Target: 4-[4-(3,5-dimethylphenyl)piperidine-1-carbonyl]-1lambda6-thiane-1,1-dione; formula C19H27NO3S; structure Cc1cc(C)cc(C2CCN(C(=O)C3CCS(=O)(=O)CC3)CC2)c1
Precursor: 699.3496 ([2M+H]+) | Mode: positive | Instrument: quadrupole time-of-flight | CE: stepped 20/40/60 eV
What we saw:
m/z,Rel. Int. [%],annotation
133.032,3,C5H9O2S+
161.027,10,C6H9O3S+
190.159,10,C13H20N+
350.179,100,C19H28NO3S+
